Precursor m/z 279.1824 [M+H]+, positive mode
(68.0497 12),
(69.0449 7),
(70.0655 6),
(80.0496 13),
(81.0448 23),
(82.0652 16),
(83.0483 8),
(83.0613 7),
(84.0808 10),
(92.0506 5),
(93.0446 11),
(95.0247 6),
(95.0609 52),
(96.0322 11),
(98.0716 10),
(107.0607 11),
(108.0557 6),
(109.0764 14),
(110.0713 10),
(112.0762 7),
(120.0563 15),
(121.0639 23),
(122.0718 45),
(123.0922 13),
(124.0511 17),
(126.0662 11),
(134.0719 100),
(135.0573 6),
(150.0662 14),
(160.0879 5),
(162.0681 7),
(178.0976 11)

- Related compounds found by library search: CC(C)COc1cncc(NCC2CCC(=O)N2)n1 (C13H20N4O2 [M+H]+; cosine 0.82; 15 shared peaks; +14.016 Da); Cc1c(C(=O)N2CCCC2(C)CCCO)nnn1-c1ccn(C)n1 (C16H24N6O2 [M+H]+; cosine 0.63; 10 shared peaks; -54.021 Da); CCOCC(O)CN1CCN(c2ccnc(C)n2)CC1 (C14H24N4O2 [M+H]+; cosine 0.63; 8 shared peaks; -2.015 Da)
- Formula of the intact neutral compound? C14H22N4O2
- Which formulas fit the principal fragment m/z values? 134.0719 C7H8N3+; 124.0511 C5H6N3O+; 122.0718 C6H8N3+; 95.0609 C5H7N2+; 81.0448 C4H5N2+
- Molecular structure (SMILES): N1(C)CC(Nc2cncc(OCC(C)C)n2)CCC1=O
- Instrument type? Bruker timsTOF Pro 2
- Which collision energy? 60 eV
- CCS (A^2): 170.3
